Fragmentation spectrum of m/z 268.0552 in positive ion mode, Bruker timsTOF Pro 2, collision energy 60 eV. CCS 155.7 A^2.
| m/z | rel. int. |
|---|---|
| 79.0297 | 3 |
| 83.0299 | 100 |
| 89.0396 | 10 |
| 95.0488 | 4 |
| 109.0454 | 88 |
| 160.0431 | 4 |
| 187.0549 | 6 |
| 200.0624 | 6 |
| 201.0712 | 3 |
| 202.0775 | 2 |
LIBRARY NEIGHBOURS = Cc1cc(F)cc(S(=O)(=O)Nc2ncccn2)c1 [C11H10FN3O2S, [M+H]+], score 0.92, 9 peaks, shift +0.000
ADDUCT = [M+H]+
FORMULA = C11H10FN3O2S
PRECURSOR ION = C11H11FN3O2S+
FRAGMENTS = 109.0454 C7H6F+
DIAGNOSTIC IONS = 109.0454 = fluorobenzyl
SMILES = Cc1ccc(S(=O)(=O)Nc2ncccn2)cc1F
